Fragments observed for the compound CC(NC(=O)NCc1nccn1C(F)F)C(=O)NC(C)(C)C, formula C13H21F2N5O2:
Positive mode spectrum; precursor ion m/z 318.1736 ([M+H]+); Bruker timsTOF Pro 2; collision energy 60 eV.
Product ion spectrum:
81.0456:52 119.0423:3 131.0421:100
Ion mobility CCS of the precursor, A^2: 170.6
